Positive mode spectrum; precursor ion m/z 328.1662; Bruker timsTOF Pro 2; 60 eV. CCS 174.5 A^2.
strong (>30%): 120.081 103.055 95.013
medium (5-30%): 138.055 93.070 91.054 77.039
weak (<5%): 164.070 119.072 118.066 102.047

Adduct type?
[M+H]+
For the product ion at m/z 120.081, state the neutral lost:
C10H12N2O3
Formula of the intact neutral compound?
C18H21N3O3
Degrees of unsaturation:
10
Annotated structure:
c1ccoc1C(=O)N1CCN(C(=O)C(N)Cc2ccccc2)CC1
